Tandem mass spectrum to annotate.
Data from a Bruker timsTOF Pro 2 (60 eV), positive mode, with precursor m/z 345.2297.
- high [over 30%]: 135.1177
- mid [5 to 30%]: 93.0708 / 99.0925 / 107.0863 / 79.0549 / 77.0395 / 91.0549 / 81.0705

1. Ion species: [M+H]+
2. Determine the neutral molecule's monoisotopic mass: 344.2212
3. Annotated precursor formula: C19H29N4O2+
4. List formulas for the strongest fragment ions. 135.1177 C10H15+, 107.0863 C8H11+, 99.0925 C5H11N2+, 93.0708 C7H9+, 79.0549 C6H7+
5. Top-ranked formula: C19H28N4O2
6. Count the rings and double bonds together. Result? 8
7. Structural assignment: Cc1nc(CN2CCN(C(=O)C3C4CC5CC(C4)CC3C5)CC2)no1
